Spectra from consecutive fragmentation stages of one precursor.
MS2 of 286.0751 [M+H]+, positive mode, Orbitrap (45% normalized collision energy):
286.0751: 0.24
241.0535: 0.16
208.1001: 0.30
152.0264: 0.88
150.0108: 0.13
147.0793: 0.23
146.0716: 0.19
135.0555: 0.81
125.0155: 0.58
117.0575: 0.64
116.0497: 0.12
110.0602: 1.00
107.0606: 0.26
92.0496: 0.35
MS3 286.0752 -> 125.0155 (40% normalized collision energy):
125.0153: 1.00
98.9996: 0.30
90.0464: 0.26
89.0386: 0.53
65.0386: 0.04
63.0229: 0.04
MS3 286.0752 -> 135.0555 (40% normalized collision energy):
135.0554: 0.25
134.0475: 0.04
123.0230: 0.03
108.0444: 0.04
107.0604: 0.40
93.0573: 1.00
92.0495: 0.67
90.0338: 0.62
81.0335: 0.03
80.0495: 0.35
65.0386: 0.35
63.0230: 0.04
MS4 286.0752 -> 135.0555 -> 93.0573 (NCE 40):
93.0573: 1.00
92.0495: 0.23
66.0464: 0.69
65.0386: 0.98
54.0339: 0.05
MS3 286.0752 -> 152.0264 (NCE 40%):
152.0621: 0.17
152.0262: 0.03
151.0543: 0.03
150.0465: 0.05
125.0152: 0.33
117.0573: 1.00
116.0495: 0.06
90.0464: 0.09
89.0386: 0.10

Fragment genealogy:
C15H13ClN3O+ -(C7H6N2O)-> C8H7ClN+
formula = C15H12ClN3O
name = SIRT7 inhibitor 97491
smiles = Nc1cccc(Nc2ncc(-c3ccc(Cl)cc3)o2)c1
